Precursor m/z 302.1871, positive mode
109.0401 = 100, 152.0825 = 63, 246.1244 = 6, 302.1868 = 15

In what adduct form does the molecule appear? [M+H]+. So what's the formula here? C17H23N3O2. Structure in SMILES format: Cn1cc(C(=O)NCCOc2ccc(C(C)(C)C)cc2)cn1. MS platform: Bruker timsTOF Pro 2. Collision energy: 20 eV. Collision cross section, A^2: 183.4.
